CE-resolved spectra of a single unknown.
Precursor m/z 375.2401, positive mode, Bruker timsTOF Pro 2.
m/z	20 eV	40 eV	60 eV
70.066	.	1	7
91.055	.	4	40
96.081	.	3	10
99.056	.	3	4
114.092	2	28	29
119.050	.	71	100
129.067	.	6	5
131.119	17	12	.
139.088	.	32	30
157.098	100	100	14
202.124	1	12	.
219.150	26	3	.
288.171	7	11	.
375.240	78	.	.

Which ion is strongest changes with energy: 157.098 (C7H13N2O2+) at the low end, 119.050 (C8H7O+) at the high end.
What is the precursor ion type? [M+H]+. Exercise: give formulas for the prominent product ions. 288.171 C16H22N3O2+; 219.150 C13H19N2O+; 202.124 C13H16NO+; 157.098 C7H13N2O2+; 139.088 C7H11N2O+; 131.119 C6H15N2O+; 119.050 C8H7O+; 114.092 C6H12NO+. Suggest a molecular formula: C20H30N4O3. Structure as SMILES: Cc1ccc(C(=O)N2CCC(NC(=O)NCCN3CCC(O)C3)CC2)cc1. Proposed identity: 3-{2-[(3R)-3-hydroxypyrrolidin-1-yl]ethyl}-1-[1-(4-methylbenzoyl)piperidin-4-yl]urea.
